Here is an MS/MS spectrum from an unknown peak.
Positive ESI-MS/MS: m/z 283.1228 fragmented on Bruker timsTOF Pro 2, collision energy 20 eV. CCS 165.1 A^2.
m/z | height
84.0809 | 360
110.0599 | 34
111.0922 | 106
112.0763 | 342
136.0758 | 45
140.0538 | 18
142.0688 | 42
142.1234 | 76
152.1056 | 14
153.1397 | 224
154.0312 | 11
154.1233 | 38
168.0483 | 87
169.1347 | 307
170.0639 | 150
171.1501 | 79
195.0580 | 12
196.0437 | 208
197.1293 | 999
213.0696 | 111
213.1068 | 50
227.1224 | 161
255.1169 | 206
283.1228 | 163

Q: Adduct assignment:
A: [M+H]+
Q: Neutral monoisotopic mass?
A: 282.1150
Q: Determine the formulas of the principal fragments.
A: 197.1293 C10H17N2O2+, 171.1501 C9H19N2O+, 169.1347 C9H17N2O+, 153.1397 C9H17N2+, 142.1234 C8H16NO+, 112.0763 C6H10NO+, 111.0922 C6H11N2+, 84.0809 C5H10N+
Q: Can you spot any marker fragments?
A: 84.0809 = tetrahydropyridinium (piperidine type)
Q: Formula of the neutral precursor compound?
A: C12H18N4O2S
Q: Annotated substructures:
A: amide; piperidine
Q: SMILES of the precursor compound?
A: n1cc(C(=O)N2CCCC(C(=O)NCCC)C2)sn1
